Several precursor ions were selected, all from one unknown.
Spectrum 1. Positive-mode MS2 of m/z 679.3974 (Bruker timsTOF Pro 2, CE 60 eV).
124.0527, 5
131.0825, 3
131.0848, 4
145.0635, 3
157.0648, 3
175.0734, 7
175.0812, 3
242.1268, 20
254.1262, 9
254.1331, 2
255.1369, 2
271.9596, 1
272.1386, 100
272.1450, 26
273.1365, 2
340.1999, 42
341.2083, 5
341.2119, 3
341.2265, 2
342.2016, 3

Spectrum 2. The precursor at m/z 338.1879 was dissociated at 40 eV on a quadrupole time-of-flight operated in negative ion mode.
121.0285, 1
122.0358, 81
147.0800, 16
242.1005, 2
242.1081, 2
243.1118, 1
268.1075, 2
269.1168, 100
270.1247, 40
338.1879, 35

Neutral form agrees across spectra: 339.1951 from 679.3974 as [2M+H]+, 339.1952 from 338.1879 as [M-H]-.
Write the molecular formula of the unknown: C20H25N3O2
Major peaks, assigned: from the [M-H]- precursor, 270.1247 C15H16N3O2-, 269.1168 C15H15N3O2-, 147.0800 C10H11O-, 122.0358 C5H4N3O-
Identify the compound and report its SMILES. c1(C(=O)Nc2cnn(C3CCCC3)c2C)cccc(C2CCOC2)c1
Can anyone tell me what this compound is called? N-(1-cyclopentyl-5-methyl-1H-pyrazol-4-yl)-3-(oxolan-3-yl)benzamide
